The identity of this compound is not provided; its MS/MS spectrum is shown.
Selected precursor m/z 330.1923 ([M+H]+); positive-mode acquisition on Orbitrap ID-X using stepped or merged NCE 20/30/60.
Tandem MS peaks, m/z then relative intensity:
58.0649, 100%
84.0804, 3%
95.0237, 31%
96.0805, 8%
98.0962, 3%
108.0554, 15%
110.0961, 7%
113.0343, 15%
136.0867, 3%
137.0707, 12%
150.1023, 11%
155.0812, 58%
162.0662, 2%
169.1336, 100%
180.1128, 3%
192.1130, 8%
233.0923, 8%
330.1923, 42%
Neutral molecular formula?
C17H23N5O2
Enter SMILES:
CC(=O)NCC1CCCN(Cc2noc(-c3cncc(C)c3)n2)C1
